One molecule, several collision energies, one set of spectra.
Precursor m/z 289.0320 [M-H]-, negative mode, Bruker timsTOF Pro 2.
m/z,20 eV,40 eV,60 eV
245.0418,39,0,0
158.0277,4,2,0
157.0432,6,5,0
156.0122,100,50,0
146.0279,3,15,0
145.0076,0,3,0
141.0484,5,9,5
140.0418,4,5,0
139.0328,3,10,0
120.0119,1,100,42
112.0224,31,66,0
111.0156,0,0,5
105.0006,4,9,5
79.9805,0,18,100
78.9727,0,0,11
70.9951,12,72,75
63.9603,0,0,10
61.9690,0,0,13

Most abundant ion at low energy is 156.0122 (C6H6NO2S-); at high energy it is 79.9805 (H2NO2S-).
formula	C10H14N2O4S2
smiles	Cc1sc(CCNS(=O)(=O)C2CC2)nc1C(=O)O
